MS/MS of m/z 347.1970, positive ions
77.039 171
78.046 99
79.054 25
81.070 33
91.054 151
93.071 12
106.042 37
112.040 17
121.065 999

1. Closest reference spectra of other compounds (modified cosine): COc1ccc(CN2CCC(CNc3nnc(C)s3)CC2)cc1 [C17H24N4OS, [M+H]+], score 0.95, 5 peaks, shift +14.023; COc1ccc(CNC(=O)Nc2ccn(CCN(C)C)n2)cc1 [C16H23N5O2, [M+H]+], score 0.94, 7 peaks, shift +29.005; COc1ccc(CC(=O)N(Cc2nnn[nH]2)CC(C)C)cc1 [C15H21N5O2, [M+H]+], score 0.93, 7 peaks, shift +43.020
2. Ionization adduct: [M+H]+
3. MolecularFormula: C19H26N2O4
4. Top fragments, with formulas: 121.065 C8H9O+; 91.054 C7H7+; 77.039 C6H5+
5. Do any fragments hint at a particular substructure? 121.065 = methoxybenzyl; 91.054 = benzyl/tropylium; 77.039 = phenyl
6. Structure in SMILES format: COc1ccc(CN2CC(C(=O)NCCC3CCCO3)CC2=O)cc1
7. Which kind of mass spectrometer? Bruker timsTOF Pro 2
8. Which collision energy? 60 eV
9. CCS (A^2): 181.3
